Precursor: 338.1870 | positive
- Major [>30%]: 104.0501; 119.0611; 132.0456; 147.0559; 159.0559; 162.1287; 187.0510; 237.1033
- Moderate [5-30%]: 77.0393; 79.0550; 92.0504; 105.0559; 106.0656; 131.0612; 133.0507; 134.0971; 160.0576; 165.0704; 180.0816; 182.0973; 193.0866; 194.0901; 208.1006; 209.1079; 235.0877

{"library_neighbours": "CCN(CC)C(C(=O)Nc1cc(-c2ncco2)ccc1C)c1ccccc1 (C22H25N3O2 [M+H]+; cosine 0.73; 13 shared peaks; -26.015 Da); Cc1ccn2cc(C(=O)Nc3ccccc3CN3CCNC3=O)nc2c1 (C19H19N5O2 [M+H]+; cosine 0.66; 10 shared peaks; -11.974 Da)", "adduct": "[M+H]+", "neutral_mass": "337.1790", "candidate_formulas": "C20H23N3O2 (+2.1 ppm), C15H29FNO4P (-6.2 ppm), C15H21F2N7 (-8.7 ppm); 30 CHNOPSFCl formulas within 10 ppm", "formula": "C20H23N3O2", "smiles": "CCN(CC)C(C(=O)Nc1ccc2c(c1)CC(=O)N2)c1ccccc1", "instrument": "Bruker timsTOF Pro 2", "collision_energy": "60 eV", "ccs": "188.5"}
